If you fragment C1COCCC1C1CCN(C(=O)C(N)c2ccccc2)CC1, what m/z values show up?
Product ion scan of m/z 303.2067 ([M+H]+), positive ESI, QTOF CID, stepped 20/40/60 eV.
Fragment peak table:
91.0547 (168, C7H7+), 106.0657 (151, C7H8N+), 168.1391 (63, C10H18NO+), 170.1547 (95, C10H20NO+), 258.1860 (999, C17H24NO+), 286.1812 (51, C18H24NO2+), 303.2075 (106, C18H27N2O2+)
CCS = 176.4
